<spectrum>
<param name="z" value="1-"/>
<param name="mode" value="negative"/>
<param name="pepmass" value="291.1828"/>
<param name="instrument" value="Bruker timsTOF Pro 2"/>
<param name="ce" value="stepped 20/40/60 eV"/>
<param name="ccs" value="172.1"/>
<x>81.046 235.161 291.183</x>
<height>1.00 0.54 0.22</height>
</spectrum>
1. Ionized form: [M-H]-
2. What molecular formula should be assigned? C15H24N4O2
3. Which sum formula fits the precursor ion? C15H23N4O2-
4. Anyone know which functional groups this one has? amide, piperidine, pyrazole
5. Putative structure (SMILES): CCC(=O)N1CCCCC1C(=O)NCCn1cc(C)cn1
